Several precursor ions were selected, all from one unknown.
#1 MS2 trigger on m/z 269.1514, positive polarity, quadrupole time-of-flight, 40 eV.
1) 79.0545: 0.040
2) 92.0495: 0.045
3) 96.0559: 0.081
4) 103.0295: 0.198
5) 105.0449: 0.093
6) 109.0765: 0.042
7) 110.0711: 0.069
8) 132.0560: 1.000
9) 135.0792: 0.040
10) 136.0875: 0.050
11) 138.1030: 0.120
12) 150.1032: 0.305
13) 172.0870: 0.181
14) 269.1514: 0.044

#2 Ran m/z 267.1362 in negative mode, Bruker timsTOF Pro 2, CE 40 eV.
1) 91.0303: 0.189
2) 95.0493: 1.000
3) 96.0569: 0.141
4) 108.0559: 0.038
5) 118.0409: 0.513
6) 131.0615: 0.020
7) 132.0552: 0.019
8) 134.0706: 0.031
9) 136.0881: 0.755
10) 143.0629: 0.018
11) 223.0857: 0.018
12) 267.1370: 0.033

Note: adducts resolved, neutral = 268.1441 from 269.1514 as [M+H]+; 268.1435 from 267.1362 as [M-H]-.
Formula	C14H16N6
Fragments	from the [M+H]+ precursor, 172.0870 C10H10N3+, 150.1032 C8H12N3+, 138.1030 C7H12N3+, 132.0560 C7H6N3+, 103.0295 C6H3N2+
Name	6-[({3-methyl-5H,6H,7H,8H-[1,2,4]triazolo[4,3-a]pyridin-6-yl}methyl)amino]pyridine-3-carbonitrile
Smiles	Cc1nnc2n1CC(CNc1ccc(C#N)cn1)CC2
